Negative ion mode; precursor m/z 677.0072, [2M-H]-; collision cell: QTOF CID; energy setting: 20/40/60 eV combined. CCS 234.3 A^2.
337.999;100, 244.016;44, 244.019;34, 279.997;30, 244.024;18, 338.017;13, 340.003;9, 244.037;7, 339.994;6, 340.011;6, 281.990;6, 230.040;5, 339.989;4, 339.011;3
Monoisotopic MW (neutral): 339.0065
Anyone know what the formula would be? C15H11Cl2NO4
Moieties: carboxylic acid, amide, benzene ring, aryl chloride
Identify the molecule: 2-[3-(2,3-dichlorobenzamido)phenoxy]acetic acid
Write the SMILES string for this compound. O=C(O)COc1cccc(NC(=O)c2cccc(Cl)c2Cl)c1
